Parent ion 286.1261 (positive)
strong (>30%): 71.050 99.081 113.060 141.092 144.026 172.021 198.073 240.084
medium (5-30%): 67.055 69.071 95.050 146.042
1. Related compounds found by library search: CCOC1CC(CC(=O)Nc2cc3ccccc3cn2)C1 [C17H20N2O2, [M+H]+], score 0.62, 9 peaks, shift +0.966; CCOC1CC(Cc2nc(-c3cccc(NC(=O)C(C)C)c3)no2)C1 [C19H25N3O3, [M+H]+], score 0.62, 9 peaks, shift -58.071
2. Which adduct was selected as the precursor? [M+H]+
3. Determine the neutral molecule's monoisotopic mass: 285.1176
4. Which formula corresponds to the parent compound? C14H17F2NO3
5. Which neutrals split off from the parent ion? C2H6O (ethanol) to 240.084
6. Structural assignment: CCOC1CC(CC(=O)Nc2c(O)cc(F)cc2F)C1
7. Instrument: Bruker timsTOF Pro 2
8. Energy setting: 20 eV
